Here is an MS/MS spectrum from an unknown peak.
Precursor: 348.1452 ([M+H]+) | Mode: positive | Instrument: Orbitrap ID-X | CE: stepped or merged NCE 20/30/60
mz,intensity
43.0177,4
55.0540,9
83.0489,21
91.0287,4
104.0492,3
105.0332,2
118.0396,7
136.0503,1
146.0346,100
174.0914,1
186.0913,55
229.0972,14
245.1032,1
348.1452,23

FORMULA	C19H17N5O2
SMILES	Cc1oc(-c2ccccc2)nc1CCNC(=O)c1cnn2ccncc12
